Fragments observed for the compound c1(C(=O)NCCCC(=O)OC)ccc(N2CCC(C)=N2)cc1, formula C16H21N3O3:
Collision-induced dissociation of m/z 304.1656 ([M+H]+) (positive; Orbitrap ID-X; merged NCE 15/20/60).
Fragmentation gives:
- large: 187.0865 [C11H11N2O+]
- medium: 91.0539, 117.0570 [C8H7N+], 118.0285 [C7H4NO+], 159.0914 [C10H11N2+]
- small: 90.0335 [C6H4N+], 118.0648 [C8H8N+], 119.0601 [C7H7N2+], 132.0805 [C9H10N+], 159.0550 [C9H7N2O+]
